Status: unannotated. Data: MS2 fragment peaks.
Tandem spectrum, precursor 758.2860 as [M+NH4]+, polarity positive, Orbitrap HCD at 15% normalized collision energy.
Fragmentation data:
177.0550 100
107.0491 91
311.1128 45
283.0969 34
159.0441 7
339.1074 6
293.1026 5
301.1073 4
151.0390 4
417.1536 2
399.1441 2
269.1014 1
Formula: C34H44O18
Groups: ester; phenol; alcohol; methoxy; glycoside; benzene ring
Smiles: COc1cc(C=CC(=O)OC(C)(C)C(OC2OC(CO)C(O)C(O)C2O)C(=O)OCc2ccc(OC3OC(CO)C(O)C(O)C3O)cc2)ccc1O
